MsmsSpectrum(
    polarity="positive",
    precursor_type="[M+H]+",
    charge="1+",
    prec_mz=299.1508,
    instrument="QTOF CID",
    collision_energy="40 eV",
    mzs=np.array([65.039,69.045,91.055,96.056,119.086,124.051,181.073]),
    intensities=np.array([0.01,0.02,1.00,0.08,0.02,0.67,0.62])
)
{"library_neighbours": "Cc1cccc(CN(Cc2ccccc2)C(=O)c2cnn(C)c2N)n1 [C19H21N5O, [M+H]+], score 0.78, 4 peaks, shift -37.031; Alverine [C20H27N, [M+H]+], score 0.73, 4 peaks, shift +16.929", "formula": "C16H18N4O2", "fragments": "181.073 C7H9N4O2+; 91.055 C7H7+", "groups": "benzene ring, imidazole, pyrimidine", "smiles": "Cn1c(=O)c2c(ncn2CCCc2ccccc2)n(C)c1=O"}
